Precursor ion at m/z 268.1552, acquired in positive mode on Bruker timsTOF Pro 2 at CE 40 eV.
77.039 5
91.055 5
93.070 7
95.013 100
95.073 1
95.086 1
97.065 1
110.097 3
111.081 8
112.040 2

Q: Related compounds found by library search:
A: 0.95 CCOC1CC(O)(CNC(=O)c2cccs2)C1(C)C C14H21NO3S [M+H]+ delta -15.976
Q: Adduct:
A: [M+H]+
Q: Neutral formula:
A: C14H21NO4
Q: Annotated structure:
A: CCOC1CC(O)(CNC(=O)c2ccoc2)C1(C)C
